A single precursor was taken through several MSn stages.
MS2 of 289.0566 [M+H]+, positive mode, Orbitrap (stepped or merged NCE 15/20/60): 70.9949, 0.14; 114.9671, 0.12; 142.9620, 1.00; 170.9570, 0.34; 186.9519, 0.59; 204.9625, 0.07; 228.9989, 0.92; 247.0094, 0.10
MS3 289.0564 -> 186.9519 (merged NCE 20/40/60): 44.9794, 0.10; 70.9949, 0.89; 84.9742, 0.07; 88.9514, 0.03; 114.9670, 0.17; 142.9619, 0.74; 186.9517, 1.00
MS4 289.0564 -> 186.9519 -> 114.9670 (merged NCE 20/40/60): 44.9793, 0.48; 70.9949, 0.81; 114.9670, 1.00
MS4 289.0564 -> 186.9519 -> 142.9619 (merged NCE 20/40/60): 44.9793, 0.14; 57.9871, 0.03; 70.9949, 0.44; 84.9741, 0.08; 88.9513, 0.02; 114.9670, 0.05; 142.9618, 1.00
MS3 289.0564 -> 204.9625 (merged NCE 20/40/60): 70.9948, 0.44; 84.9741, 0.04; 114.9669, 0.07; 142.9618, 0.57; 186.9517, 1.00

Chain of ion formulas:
C12H17O4S2+ -(C6H14O)-> C6H3O3S2+ -(C2O3)-> C4H3S2+
C12H17O4S2+ -(C6H14O)-> C6H3O3S2+ -(CO2)-> C5H3OS2+
C12H17O4S2+ -(C6H12)-> C6H5O4S2+
Give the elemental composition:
C12H16O4S2
Assigned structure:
CC(C)OC(=O)C(C(=O)OC(C)C)=C1SC=CS1
Identify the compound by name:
malotilate
